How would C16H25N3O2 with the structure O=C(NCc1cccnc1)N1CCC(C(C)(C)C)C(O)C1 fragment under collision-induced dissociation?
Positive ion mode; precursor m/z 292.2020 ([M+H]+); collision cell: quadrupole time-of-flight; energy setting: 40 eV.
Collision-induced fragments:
tall (above 30% of base peak):
135.056
medium (5-30%):
140.144; 93.058
CCS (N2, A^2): 177.8
